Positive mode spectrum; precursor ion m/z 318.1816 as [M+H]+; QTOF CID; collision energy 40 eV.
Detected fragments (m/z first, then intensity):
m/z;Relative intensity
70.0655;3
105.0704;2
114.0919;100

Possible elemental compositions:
C17H23N3O3 (+1.2 ppm), C14H27ClF3NO (+3.1 ppm), C15H28NO4P (-4.0 ppm); 22 CHNOPSFCl formulas within 10 ppm
Which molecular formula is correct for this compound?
C17H23N3O3
Determine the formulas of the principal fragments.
114.0919 C6H12NO+
RDBE:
8
Identify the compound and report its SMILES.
o1nc(COc2cc(C)cc(C)c2)nc1CN(CCO)C1CC1
